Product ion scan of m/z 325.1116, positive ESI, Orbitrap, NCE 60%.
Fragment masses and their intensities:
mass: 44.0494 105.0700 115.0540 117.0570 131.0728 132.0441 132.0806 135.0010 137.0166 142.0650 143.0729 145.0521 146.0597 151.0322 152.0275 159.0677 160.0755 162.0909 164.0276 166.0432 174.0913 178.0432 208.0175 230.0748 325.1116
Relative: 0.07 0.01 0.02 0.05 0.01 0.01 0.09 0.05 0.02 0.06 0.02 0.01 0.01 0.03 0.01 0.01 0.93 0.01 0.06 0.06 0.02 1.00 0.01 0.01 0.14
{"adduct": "[M+H]+", "formula": "C17H16N4OS", "smiles": "O=c1cccc2n1CC1CC2CN(c2ncnc3ccsc23)C1"}
